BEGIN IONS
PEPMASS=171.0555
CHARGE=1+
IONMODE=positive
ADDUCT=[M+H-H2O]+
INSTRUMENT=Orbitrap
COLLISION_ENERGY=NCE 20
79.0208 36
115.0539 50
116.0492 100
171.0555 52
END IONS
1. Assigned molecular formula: C10H8N2O2
2. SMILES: O=C(O)c1cc(-c2ccccc2)n[nH]1
